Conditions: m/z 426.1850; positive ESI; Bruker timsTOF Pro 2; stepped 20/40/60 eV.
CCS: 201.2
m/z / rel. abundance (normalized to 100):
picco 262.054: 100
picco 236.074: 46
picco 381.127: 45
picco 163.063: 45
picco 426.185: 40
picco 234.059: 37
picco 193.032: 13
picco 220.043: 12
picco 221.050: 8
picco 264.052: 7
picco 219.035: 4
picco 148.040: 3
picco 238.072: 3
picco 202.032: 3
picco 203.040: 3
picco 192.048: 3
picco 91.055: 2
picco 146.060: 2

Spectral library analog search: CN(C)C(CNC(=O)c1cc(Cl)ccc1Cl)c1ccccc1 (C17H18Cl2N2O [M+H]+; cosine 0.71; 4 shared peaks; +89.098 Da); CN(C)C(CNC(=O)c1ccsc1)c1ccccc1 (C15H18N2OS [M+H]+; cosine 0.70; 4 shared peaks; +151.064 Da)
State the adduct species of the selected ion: [M+H]+
Possible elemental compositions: C23H27N3O3S (+1.0 ppm), C12H24FN9O7 (-1.3 ppm), C17H27ClF3N5O2 (-6.6 ppm), C20H31N3O3S2 (-7.0 ppm), C20H28ClF4NO2 (+7.7 ppm); 137 CHNOPSFCl formulas within 10 ppm
Neutral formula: C23H27N3O3S
Identify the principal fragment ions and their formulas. 381.127 C21H21N2O3S+; 262.054 C13H12NO3S+; 236.074 C12H14NO2S+; 234.059 C12H12NO2S+; 221.050 C11H11NO2S+; 220.043 C11H10NO2S+; 219.035 C11H9NO2S+
Can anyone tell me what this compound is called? 2-(3,4-dimethoxyphenyl)-N-({4-[(dimethylamino)methyl]phenyl}methyl)-4-methyl-1,3-thiazole-5-carboxamide
SMILES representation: N(Cc1ccc(CN(C)C)cc1)C(=O)c1sc(-c2ccc(OC)c(OC)c2)nc1C
